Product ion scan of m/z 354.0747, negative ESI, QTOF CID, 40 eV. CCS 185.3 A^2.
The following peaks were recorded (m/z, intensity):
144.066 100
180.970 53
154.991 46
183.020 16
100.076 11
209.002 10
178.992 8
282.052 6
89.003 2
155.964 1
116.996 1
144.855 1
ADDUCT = [M-H]-
NEUTRAL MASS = 355.0823
PRECURSOR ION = C16H17ClNO6-
FORMULA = C16H18ClNO6
RDBE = 8
SMILES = c12c(Cl)cc(CC(=O)N3CCOC(CC(=O)O)C3)cc1OCCO2
